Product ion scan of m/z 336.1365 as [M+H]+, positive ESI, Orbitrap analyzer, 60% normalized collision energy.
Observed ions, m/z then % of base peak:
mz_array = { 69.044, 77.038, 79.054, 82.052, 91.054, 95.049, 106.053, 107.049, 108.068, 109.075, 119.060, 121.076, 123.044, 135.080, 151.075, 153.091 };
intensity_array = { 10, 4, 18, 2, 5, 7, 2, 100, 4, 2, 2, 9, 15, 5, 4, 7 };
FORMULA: C16H21N3O3S
SMILES: CCOc1ccc(S(=O)(=O)N2CCCC2c2ncc[nH]2)c(C)c1
